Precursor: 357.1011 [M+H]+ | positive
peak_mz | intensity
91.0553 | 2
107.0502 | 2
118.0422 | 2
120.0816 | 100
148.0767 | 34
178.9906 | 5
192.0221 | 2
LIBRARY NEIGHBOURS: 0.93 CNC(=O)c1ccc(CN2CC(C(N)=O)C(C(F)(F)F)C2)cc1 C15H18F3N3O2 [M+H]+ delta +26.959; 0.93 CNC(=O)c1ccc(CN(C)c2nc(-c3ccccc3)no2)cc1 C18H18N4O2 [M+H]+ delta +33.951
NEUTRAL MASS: 356.0928
FORMULA: C19H17ClN2O3
DIAGNOSTIC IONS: 91.0553 = benzyl/tropylium
SMILES: CNC(=O)c1ccc(CN(C)C(=O)c2cc3cc(Cl)ccc3o2)cc1
INSTRUMENT: Bruker timsTOF Pro 2
COLLISION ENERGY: 40 eV
CCS: 192.7
